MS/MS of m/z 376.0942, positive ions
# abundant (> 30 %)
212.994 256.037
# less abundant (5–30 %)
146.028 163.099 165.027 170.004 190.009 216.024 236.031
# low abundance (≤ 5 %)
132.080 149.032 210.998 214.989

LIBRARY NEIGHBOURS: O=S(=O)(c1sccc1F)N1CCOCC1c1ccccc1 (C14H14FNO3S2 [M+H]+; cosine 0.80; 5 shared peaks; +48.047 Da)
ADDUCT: [M+H]+
NEUTRAL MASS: 375.0864
FORMULA: C15H16F3N3O3S
GROUPS: sulfonamide; benzene ring; morpholine; pyrazole; trifluoromethyl
NAME: 4-{[1-methyl-3-(trifluoromethyl)-1H-pyrazol-4-yl]sulfonyl}-3-phenylmorpholine
SMILES: Cn1cc(S(=O)(=O)N2CCOCC2c2ccccc2)c(C(F)(F)F)n1
INSTRUMENT: Bruker timsTOF Pro 2
COLLISION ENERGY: 20/40/60 eV combined
CCS: 164.4
